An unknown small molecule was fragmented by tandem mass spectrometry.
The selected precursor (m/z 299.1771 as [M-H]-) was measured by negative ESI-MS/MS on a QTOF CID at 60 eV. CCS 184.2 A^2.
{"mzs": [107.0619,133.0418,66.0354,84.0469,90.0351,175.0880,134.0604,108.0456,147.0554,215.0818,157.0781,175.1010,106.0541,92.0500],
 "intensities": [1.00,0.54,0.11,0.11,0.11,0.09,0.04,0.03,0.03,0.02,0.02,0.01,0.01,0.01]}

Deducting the [M-H]- adduct from the precursor gives 299.1771 + 1.0073 = 300.1844 Da.
Searched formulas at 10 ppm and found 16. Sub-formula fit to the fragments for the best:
C11H24N8S -0.3 ppm, 93%
C15H25FN2O3 -1.8 ppm, 94%
C18H24N2O2 +2.0 ppm, 100%
C11H21FN8O +7.1 ppm, 100%
Result: C18H24N2O2 (+2.0 ppm, RDBE 8). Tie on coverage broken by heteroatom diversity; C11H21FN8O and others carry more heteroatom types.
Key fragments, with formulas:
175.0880 C10H11N2O-, loss of C8H12O
134.0604 C8H8NO-, loss of C10H15NO
133.0418 C7H5N2O-, loss of C11H18O
107.0619 C6H7N2-, loss of C12H16O2
90.0351 C6H4N-, loss of C12H19NO2
84.0469 C4H6NO-, loss of C14H17NO
66.0354 C4H4N-, loss of C14H19NO2
The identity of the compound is O=C(CC1CCCCC1)Nc1cccc(NC(=O)C2CC2)c1, formula C18H24N2O2.
